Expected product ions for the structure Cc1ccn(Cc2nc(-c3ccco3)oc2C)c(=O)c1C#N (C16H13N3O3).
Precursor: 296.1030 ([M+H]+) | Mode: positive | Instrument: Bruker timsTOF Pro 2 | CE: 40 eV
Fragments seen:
strong (>30%): 94.029 162.056
medium (5-30%): 69.033
